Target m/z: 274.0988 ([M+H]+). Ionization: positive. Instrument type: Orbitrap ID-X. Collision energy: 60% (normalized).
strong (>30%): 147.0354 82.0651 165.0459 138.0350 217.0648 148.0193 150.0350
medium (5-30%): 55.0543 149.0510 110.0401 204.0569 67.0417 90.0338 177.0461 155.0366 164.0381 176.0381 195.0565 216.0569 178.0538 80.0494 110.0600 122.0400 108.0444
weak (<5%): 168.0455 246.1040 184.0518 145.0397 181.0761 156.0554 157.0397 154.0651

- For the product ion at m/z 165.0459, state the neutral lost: C6H7NO
- Candidate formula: C14H12FN3O2
- how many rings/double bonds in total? 10
- Substructures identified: benzene ring; pyrimidine; aryl fluoride
- Which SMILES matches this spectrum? CCCc1nc(-c2nc3cccc(F)c3c(=O)[nH]2)co1
